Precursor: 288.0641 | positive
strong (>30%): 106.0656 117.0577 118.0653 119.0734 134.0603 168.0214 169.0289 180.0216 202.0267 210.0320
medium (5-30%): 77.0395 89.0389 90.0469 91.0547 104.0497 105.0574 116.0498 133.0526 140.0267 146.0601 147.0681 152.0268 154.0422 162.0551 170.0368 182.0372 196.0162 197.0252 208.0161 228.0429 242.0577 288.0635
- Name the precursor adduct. [M+H]+
- What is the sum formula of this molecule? C12H14ClNO5
- Key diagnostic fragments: 77.0395 = phenyl
- Annotated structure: COC(C)C(=O)Nc1ccc(OCC(=O)O)c(Cl)c1
- Exam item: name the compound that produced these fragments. 2-[2-chloro-4-(2-methoxypropanamido)phenoxy]acetic acid
- Instrument: Bruker timsTOF Pro 2
- CE: stepped 20/40/60 eV
- CCS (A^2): 167.7
